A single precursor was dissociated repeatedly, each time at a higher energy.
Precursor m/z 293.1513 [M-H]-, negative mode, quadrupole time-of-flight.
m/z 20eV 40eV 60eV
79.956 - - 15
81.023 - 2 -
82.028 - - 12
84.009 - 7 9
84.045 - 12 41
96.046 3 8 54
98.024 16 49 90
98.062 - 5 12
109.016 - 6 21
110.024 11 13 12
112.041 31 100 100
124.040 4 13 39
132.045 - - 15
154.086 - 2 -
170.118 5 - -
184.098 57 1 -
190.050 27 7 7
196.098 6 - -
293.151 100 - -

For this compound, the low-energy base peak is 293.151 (C15H21N2O4-) and the high-energy base peak is 112.041 (C5H6NO2-).
1. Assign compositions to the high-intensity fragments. 190.050 C10H8NO3-, 184.098 C9H14NO3-, 132.045 C8H6NO-, 124.040 C6H6NO2-, 112.041 C5H6NO2-, 110.024 C5H4NO2-, 109.016 C5H3NO2-, 98.062 C5H8NO-
2. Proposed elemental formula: C15H22N2O4
3. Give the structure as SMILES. CCC(C)(O)CNC(=O)C1CC(=O)N(Cc2ccco2)C1
4. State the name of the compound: 1-[(furan-2-yl)methyl]-N-(2-hydroxy-2-methylbutyl)-5-oxopyrrolidine-3-carboxamide
